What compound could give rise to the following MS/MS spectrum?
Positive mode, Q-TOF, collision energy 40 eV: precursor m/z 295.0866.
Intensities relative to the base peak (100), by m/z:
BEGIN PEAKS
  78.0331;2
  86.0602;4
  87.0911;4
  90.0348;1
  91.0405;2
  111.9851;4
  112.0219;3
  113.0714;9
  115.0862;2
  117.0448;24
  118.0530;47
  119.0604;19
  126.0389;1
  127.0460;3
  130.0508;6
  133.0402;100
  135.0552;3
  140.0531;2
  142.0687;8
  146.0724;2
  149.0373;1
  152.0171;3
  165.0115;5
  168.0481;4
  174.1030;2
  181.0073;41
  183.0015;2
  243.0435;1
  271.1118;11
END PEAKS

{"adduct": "[M+H]+", "formula": "C12H14N4O3S", "groups": "lactam, sulfonamide, pyridine, piperazine", "smiles": "CC1CN(S(=O)(=O)c2c[nH]c3ncccc23)CC(=O)N1"}
